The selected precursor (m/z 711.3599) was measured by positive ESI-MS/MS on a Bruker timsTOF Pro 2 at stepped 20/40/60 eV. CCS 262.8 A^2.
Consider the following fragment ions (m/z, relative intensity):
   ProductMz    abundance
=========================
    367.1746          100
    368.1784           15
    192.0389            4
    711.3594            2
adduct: [2M+Na]+
neutral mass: 344.1848
precursor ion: C36H48N8NaO6+
fragments: 367.1746 C18H24N4NaO3+, 192.0389 C6H7N3NaO3+
formula: C18H24N4O3
rdbe: 9
smiles: O=C(NCCN1C(=O)CNC1=O)N1CCC(Cc2ccccc2)CC1
name: 4-benzyl-N-[2-(2,5-dioxoimidazolidin-1-yl)ethyl]piperidine-1-carboxamide
